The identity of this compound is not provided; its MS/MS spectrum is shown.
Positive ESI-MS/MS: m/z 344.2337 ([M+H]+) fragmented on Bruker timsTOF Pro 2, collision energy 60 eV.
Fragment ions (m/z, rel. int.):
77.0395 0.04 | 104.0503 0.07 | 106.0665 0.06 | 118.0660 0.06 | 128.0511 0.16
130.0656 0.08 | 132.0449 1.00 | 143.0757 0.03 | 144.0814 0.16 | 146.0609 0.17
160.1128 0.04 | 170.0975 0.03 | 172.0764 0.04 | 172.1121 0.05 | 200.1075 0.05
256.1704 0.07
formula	C20H29N3O2
smiles	CN(C)C(=O)N1CCC(C(=O)N2CCCCCc3ccccc32)CC1
name	4-(1,2,3,4,5,6-hexahydro-1-benzazocine-1-carbonyl)-N,N-dimethylpiperidine-1-carboxamide
